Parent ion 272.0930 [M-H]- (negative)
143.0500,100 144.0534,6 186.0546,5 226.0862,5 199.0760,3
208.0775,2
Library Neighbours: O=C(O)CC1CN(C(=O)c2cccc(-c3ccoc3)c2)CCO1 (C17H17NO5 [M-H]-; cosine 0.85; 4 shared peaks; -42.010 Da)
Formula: C15H15NO4
Neutral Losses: CH2O2 (formic acid (or H2O + CO)) to 226.0862
Smiles: O=C(O)CCCNC(=O)c1cccc(-c2ccoc2)c1
Name: 4-{[3-(furan-3-yl)phenyl]formamido}butanoic acid
Instrument: Bruker timsTOF Pro 2
Collision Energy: 40 eV
Ccs: 163.9
